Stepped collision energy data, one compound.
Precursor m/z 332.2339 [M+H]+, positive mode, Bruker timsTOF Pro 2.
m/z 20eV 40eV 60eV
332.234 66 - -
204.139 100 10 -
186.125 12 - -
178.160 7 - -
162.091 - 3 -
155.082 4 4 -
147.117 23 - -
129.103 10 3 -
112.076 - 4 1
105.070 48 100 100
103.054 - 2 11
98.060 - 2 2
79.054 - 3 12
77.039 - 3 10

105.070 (C8H9+) becomes the base peak at high energy, while 204.139 (C13H18NO+) holds that role at low energy.
Fragments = 204.139 C13H18NO+; 186.125 C8H16N3O2+; 147.117 C11H15+; 129.103 C6H13N2O+; 105.070 C8H9+; 103.054 C8H7+; 79.054 C6H7+
Formula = C19H29N3O2
Smiles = CCC(Cc1ccc(C)cc1)N(C)C(=O)NC1CCC(=O)N(C)C1
